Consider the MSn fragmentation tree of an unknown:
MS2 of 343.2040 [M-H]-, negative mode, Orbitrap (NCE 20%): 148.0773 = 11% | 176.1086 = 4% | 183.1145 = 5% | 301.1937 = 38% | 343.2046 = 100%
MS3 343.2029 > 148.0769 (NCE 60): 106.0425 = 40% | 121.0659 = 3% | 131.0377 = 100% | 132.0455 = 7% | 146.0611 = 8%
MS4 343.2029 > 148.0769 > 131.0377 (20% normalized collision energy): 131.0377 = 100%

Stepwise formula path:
C20H27N2O3- -(C11H17NO2)-> C9H10NO- -(CH5)-> C8H5NO-
1. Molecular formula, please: C20H28N2O3
2. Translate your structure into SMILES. CCc1cccc2c1OCCC2NC(=O)C1(NC(C)=O)CCCCC1
